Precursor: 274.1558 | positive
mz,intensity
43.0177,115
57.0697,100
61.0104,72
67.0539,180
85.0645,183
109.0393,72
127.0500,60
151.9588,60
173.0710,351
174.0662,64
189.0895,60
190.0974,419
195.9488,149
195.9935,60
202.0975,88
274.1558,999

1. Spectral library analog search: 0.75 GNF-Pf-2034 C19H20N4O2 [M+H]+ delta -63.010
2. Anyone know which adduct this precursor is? [M+H]+
3. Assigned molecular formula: C15H19N3O2
4. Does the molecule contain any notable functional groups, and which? methoxy; benzene ring
5. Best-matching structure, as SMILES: N(CC1CCCO1)c1nc2ccc(OC)cc2nc1C
6. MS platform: Orbitrap ID-X
7. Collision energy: stepped or merged NCE 20/45/60
